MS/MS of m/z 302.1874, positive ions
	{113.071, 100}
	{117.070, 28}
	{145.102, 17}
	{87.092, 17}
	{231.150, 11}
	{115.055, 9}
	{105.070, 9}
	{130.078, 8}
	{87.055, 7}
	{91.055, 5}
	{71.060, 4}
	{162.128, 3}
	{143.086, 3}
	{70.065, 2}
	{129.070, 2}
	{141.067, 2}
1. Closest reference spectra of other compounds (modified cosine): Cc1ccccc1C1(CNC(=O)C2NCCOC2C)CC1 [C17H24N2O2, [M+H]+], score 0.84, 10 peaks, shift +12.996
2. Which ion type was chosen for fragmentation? [M+H]+
3. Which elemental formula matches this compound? C17H23N3O2
4. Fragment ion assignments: 145.102 C11H13+; 117.070 C9H9+; 113.071 C5H9N2O+
5. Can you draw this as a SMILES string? Cc1ccccc1C1(CNC(=O)N2CCNC(=O)C2C)CC1
6. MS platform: Bruker timsTOF Pro 2
7. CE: 40 eV
